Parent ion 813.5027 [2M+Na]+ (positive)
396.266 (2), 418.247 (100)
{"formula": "C24H33N3O2", "fragments": "418.247 C24H33N3NaO2+", "instrument": "Bruker timsTOF Pro 2", "collision_energy": "40 eV", "ccs": "279.2"}
